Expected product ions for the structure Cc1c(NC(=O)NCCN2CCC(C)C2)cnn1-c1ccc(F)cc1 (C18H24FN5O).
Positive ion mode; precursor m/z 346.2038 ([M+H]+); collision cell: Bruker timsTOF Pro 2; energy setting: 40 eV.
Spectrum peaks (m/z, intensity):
(261.115, 100) C13H14FN4O+
(112.112, 38) C7H14N+
(175.067, 27) C10H8FN2+
(218.073, 16) C11H9FN3O+
(155.118, 9) C8H15N2O+
(129.139, 7) C7H17N2+
(136.056, 7)
(190.078, 6) C10H9FN3+
(148.056, 5)
(99.055, 4) C4H7N2O+
(86.096, 2) C5H12N+
(150.067, 2) C7H8N3O+
Ion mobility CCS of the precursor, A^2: 191.8
